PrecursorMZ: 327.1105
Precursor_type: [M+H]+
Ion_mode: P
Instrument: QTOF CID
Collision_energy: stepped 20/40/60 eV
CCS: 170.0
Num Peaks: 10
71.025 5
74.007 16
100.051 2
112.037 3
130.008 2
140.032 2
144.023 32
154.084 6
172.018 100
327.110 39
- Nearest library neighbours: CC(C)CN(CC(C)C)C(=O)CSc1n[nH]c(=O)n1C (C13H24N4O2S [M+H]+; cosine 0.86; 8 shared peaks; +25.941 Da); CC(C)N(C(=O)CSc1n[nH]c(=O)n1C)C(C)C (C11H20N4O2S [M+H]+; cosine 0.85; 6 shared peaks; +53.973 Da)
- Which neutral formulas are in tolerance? C11H17F3N4O2S (+2.4 ppm), C13H18N4O4S (-5.1 ppm), C10H19FN4O5S (-8.6 ppm); 64 CHNOPSFCl formulas within 10 ppm
- Provide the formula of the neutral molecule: C11H17F3N4O2S
- Calculated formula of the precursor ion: C11H18F3N4O2S+
- Assign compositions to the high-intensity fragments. 172.018 C5H6N3O2S+, 154.084 C6H11F3N+, 144.023 C4H6N3OS+
- Structure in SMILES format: C(F)(F)(F)CN(CC(C)C)C(=O)CSc1n[nH]c(=O)n1C
